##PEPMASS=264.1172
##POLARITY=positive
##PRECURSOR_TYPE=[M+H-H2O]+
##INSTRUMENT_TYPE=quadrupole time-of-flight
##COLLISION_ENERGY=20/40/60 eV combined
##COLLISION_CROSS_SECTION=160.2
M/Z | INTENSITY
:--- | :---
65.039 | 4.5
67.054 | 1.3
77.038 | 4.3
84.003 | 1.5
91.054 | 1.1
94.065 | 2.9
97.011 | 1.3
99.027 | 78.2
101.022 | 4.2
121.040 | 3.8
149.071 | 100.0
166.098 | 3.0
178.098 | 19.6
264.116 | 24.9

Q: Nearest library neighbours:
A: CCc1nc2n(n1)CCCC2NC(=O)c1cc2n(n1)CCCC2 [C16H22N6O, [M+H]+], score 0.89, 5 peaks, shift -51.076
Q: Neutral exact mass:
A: 281.1198
Q: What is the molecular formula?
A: C13H19N3O2S
Q: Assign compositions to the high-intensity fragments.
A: 178.098 C9H12N3O+; 149.071 C8H9N2O+; 121.040 C6H5N2O+; 99.027 C5H7S+; 65.039 C5H5+
Q: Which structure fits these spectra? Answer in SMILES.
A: O=C(NCC1(O)CCSC1)c1[nH]nc2c1CCCC2
